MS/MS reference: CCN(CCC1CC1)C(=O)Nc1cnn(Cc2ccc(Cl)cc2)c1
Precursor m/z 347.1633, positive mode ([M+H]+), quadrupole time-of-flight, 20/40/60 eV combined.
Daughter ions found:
below 5%: 114.128 [C7H16N+] / 140.107 [C8H14NO+] / 99.000
5-30%: 347.163 [C18H24ClN4O+] / 89.038 [C7H5+] / 234.043 [C11H9ClN3O+]
above 30% of base peak: 125.016 [C7H6Cl+]
CCS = 193.7
